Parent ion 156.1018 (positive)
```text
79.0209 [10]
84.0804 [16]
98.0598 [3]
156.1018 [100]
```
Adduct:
[M+H]+
Neutral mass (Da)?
155.0946
Which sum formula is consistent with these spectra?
C8H13NO2
State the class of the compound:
Oxazinanes / Morpholines
Report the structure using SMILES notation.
CN1C2CC(O)CC1C1OC12
Which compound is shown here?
Scopine
Organism(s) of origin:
Datura stramonium, Anthocercis myosotidea
Instrument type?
Orbitrap ID-X
CE:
20% (normalized)
